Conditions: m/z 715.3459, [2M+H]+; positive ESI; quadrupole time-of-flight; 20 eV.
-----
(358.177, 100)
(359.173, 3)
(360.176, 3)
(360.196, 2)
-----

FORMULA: C19H23N3O4
FRAGMENTS: 358.177 C19H24N3O4+
